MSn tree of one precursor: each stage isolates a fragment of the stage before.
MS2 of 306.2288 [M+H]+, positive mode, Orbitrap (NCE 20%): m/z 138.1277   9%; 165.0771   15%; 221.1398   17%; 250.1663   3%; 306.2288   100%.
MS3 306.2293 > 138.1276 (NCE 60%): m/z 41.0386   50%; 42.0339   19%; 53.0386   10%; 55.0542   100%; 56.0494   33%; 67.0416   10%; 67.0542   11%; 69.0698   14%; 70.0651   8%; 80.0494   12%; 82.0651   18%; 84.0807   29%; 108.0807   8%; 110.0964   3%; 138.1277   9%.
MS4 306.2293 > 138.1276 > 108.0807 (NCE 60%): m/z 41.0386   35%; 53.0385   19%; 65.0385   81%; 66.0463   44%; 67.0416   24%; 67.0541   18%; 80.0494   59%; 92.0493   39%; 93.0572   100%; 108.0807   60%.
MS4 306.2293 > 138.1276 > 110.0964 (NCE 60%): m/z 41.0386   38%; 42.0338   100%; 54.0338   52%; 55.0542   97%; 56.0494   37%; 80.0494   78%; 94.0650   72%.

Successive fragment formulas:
C16H28N5O+ -(C7H12N4O)-> C9H16N+ -(C2H6)-> C7H10N+
C16H28N5O+ -(C7H12N4O)-> C9H16N+ -(C2H4)-> C7H12N+
Predicted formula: C16H27N5O. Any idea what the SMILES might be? CC(C)(C)n1cnc(C(=O)NC2CC(N3CCCCC3)C2)n1.
